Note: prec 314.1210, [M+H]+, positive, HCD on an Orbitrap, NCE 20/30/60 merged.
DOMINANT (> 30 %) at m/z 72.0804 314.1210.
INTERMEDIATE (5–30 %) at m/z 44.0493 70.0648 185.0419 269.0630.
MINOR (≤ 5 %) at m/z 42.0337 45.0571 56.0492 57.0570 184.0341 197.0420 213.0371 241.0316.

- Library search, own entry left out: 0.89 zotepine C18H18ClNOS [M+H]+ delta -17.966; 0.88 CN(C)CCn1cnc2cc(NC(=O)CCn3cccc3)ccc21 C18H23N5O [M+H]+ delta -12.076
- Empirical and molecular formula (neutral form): C18H19NO2S
- Give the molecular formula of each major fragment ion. 269.0630 C16H13O2S+, 241.0316 C14H9O2S+, 185.0419 C12H9S+, 72.0804 C4H10N+, 70.0648 C4H8N+, 57.0570 C3H7N+, 44.0493 C2H6N+, 42.0337 C2H4N+
- Structure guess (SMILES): CN(C)CCOc1ccc2c(c1)Sc1ccccc1CC2=O
- Any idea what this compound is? 7-[2-(dimethylamino)ethoxy]dibenzo[b,f]thiepin-10(11H)-one
